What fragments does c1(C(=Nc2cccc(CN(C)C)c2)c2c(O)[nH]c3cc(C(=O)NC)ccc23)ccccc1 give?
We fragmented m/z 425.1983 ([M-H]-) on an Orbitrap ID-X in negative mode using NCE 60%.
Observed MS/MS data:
214.062	100	C11H8N3O2-
380.140	72	C24H18N3O2-
324.126	42	C22H16N2O-
192.081	31	C14H10N-
149.108	28
249.103	15
352.145	14	C23H18N3O-
157.040	11	C9H5N2O-
